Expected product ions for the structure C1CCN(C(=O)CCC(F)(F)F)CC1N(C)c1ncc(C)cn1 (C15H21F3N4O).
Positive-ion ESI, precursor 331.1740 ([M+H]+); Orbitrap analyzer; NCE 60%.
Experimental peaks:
m/z (Th)	Abund
55.054	2
56.049	9
77.019	2
84.080	100
124.086	6
125.020	3
134.041	2
148.086	4
188.088	3
208.094	4
